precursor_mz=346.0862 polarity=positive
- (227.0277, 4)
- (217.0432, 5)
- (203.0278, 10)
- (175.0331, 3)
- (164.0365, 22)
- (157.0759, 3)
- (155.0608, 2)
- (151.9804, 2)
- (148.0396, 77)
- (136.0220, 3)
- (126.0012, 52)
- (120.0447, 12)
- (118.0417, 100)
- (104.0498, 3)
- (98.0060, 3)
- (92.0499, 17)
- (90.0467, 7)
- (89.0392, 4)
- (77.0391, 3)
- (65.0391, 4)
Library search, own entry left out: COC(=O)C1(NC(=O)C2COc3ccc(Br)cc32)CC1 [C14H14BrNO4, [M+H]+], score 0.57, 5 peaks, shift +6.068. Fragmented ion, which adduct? [M+H]+. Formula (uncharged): C16H15N3O4S. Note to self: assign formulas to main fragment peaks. 217.0432 C11H9N2OS+; 203.0278 C10H7N2OS+; 148.0396 C8H6NO2+; 126.0012 C5H4NOS+; 120.0447 C7H6NO+; 92.0499 C6H6N+; 90.0467 C7H6+; 89.0392 C7H5+. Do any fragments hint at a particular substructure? 77.0391 = phenyl. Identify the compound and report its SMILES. Cc1ccc([N+](=O)[O-])c(C(=O)Nc2sccc2C(=O)NC2CC2)c1. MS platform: Bruker timsTOF Pro 2. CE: 40 eV. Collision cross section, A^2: 258.4.
